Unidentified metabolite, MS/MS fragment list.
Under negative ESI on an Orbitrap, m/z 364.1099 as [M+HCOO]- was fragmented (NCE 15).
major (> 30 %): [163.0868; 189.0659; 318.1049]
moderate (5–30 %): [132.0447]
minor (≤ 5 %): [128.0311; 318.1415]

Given [M+HCOO]-, one obtains M = 364.1099 - 44.9982 = 319.1117 Da.
5 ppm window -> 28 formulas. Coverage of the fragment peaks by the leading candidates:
C9H12F3N9O 0.0 ppm, 60%
C14H14F5N3 +2.8 ppm, 60%
C12H11F2N9 +3.6 ppm, 60%
C16H15F2N3O2 -4.8 ppm, 99%
Note: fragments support C16H15F2N3O2 best. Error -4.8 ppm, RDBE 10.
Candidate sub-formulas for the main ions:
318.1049 C16H14F2N3O2-, loss of formic acid from the adduct (CH2O2)
189.0659 C10H9N2O2-, loss of C7H7F2NO2
163.0868 C9H11N2O-, loss of C8H5F2NO3
132.0447 C8H6NO-, loss of C9H10F2N2O3
128.0311 C6H4F2N-, loss of C11H12N2O4
Fragment-to-structure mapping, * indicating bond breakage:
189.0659 *C(=O)Nc1ccc(CC(=O)NC)cc1
163.0868 *Nc1ccc(CC(=O)NC)cc1
128.0311 *Nc1c(F)cccc1F
Compound: CNC(=O)Cc1ccc(NC(=O)Nc2c(F)cccc2F)cc1; Formula: C16H15F2N3O2
